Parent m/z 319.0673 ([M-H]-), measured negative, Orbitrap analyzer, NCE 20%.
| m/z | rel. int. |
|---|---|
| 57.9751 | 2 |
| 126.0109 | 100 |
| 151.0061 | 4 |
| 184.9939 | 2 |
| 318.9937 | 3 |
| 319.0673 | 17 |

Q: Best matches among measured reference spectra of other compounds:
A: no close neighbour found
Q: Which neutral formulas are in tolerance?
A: C12H16O10 (+0.7 ppm), C15H17N2O2PS (-0.8 ppm), C22H9FN2 (-1.2 ppm), C16H17ClN2OS (-1.4 ppm); 37 CHNOPSFCl formulas within 5 ppm
Q: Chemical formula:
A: C16H17ClN2OS
Q: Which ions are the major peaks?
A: 126.0109 C6H5ClN-
Q: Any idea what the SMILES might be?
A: C(=S)(NCCc1ccc(OC)cc1)Nc1cccc(Cl)c1
